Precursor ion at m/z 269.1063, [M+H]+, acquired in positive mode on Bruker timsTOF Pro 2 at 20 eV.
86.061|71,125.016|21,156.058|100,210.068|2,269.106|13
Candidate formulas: C6H17ClN8S (+1.8 ppm), C19H12N2 (-3.8 ppm), C13H17ClN2O2 (+4.4 ppm), C8H17FN4O3S (-5.7 ppm); 23 CHNOPSFCl formulas within 10 ppm. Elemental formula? C13H17ClN2O2. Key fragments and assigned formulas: 156.058 C8H11ClN+; 125.016 C7H6Cl+; 86.061 C4H8NO+. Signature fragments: 125.016 = chlorobenzyl. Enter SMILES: CN(Cc1ccccc1Cl)C(=O)C1COCCN1.
